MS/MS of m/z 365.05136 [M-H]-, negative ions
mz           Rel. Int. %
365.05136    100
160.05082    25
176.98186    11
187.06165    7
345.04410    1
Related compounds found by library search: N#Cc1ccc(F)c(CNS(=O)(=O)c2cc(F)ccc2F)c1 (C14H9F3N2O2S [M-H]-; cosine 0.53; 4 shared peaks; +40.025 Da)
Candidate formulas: C14H16F2O7S (+0.4 ppm), C15H12F2N4O3S (-3.2 ppm), C9H20ClFN4O4S2 (-3.3 ppm); 79 CHNOPSFCl formulas within 5 ppm
Suggest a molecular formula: C15H12F2N4O3S
Molecular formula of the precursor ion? C15H11F2N4O3S-
What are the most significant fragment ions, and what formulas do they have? 187.06165 C9H7N4O-; 160.05082 C8H6N3O-
Structure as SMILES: S(=O)(=O)(c1cc(F)cc(F)c1)N1CCc2nc3cc[nH]n3c(=O)c2C1
Compound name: 7-[(3,5-difluorophenyl)sulfonyl]-5,6,7,8-tetrahydropyrazolo[1,5-a]pyrido[4,3-d]pyrimidin-9(1H)-one
Instrument: Orbitrap ID-X
Which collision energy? NCE 20
